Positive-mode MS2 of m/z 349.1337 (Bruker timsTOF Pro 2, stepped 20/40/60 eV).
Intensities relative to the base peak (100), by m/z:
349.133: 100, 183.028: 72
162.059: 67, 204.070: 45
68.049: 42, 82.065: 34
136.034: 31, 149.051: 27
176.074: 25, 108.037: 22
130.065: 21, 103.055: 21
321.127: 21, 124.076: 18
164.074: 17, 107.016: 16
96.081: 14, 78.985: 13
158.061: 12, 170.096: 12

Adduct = [M+H]+
Neutral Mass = 348.1256
Candidate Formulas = C16H20N4O3S (+2.3 ppm), C11H21ClN8OS (+4.8 ppm), C16H23ClF2N2S (+7.4 ppm); 86 CHNOPSFCl formulas within 10 ppm
Formula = C16H20N4O3S
Smiles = CS(=O)(=O)CCN(C(=O)Cn1cc(-c2ccccc2)nn1)C1CC1
